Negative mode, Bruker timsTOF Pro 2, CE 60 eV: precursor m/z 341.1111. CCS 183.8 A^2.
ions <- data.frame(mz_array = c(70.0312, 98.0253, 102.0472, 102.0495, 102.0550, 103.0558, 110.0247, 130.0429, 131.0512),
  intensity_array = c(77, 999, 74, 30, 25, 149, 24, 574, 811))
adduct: [M-H]-
formula: C16H17F3N2O3
smiles: O=C(NC1CCc2c(O)cccc21)C1CC(=O)N(CC(F)(F)F)C1
